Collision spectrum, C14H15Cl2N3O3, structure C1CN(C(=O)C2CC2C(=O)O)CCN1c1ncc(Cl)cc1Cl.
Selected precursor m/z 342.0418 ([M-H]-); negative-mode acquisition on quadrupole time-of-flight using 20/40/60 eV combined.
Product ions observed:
major [over 30%]: 230.024 [C9H10Cl2N3-]; 342.041 [C14H14Cl2N3O3-]
moderate [5 to 30%]: 67.018 [C4H3O-]; 83.049 [C5H7O-]
